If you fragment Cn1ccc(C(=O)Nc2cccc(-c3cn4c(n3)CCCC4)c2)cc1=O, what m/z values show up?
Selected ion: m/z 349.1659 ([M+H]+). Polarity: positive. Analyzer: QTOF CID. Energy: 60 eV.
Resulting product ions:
80.0507 12 C5H6N+
108.0455 11 C6H6NO+
131.0608 5
136.0398 10 C7H6NO2+
145.0770 6
185.1079 7 C12H13N2+
186.1160 55 C12H14N2+
197.1082 11 C13H13N2+
198.0675 29 C11H8N3O+
199.0743 25
212.1197 24 C13H14N3+
213.1265 43
224.1187 7 C14H14N3+
240.1141 100 C14H14N3O+
262.1330 7
305.1406 11 C18H17N4O+
307.1210 7 C17H15N4O2+
308.1360 6
333.1344 7 C19H17N4O2+
349.1668 6 C20H21N4O2+
CCS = 182.4
